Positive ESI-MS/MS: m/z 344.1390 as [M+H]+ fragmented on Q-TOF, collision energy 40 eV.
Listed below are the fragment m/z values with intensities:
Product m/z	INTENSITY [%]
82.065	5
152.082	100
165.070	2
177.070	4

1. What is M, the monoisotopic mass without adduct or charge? 343.1314
2. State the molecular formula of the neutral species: C13H21N5O4S
3. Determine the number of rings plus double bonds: 6
4. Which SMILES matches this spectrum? CS(=O)(=O)N1CCN(C(=O)Cn2nc3n(c2=O)CCCC3)CC1
